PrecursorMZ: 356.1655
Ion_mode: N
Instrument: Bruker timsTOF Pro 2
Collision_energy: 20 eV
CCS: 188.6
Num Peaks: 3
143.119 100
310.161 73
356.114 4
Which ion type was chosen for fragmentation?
[M+HCOO]-
Calculate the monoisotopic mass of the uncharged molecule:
311.1667
MolecularFormula:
C15H25N3O2S
Label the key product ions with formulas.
310.161 C15H24N3O2S-; 143.119 C7H15N2O-
Groups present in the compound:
amide; urea; thiophene
Name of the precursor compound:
N-(butan-2-yl)-2-({[(5-ethylthiophen-2-yl)methyl]carbamoyl}amino)propanamide
Best-matching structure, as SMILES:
CCc1ccc(CNC(=O)NC(C)C(=O)NC(C)CC)s1
